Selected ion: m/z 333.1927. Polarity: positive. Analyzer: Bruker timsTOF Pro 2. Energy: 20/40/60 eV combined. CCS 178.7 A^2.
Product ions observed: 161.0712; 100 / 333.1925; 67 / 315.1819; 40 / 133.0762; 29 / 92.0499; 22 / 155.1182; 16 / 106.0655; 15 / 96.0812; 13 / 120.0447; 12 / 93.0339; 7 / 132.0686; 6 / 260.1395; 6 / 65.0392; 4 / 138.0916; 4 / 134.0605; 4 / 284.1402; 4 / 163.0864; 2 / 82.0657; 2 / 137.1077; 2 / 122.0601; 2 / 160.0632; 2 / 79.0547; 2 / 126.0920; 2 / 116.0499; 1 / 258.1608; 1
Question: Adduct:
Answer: [M+H]+
Question: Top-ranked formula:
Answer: C17H24N4O3
Question: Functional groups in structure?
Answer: amide, alcohol, piperidine, pyrimidine
Question: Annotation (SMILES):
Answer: CNC(=O)CC1(O)CCCN(C(=O)c2cnc(C)nc2C2CC2)C1
